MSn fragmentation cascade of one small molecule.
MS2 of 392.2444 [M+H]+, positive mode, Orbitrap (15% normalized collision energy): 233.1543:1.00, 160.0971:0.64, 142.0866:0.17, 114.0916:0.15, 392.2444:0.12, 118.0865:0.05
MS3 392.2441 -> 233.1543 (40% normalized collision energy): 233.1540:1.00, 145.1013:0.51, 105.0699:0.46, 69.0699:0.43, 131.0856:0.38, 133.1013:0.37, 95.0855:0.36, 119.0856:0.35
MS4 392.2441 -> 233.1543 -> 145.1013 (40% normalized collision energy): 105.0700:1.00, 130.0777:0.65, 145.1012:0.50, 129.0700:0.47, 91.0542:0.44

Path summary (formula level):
C22H34NO5+ -(C7H13NO3)-> C15H21O2+ -(C4H8O2)-> C11H13+
What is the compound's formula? C22H33NO5
Metabolite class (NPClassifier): Terpenoids; Sesquiterpenoids
Compound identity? Berkedrimane A
Any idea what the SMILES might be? CC(=O)NC(C(=O)OC1CCC(C)(C)C2CC=C3C(=O)OCC3C12C)C(C)C
Which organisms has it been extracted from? Penicillium solitum
